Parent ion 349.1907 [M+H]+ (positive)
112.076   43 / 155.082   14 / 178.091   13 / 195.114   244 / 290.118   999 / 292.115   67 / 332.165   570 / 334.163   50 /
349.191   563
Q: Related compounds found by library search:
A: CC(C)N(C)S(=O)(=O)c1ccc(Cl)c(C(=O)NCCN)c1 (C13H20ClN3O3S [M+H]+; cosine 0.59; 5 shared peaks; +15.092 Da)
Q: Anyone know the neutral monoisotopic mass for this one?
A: 348.1831
Q: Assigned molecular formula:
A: C14H28N4O4S
Q: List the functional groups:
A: amide; sulfonamide; urea; piperidine
Q: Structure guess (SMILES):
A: CC(C)N(CCCNC(=O)C1CCCN(C(N)=O)C1)S(C)(=O)=O
Q: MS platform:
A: Bruker timsTOF Pro 2
Q: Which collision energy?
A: 20 eV
Q: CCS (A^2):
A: 178.8
